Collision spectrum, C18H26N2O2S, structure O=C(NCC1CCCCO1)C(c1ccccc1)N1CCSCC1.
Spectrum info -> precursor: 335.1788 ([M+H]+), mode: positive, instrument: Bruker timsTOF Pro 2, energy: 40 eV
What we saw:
mass=192.084, height=1.000 C11H14NS+
mass=204.139, height=0.369 C13H18NO+
mass=164.054, height=0.259 C9H10NS+
mass=91.056, height=0.083 C7H7+
mass=97.066, height=0.061 C6H9O+
mass=136.077, height=0.049 C8H10NO+
mass=136.022, height=0.037
mass=114.092, height=0.032 C6H12NO+
